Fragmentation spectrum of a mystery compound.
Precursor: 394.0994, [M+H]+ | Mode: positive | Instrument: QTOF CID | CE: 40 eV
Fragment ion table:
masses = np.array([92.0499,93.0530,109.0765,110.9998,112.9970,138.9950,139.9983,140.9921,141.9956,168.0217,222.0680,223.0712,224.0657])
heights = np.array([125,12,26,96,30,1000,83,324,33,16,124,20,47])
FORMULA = C18H20ClN3O3S
SMILES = O=C(c1cccc(Cl)c1)N1CCCC(S(=O)(=O)NCc2cccnc2)C1
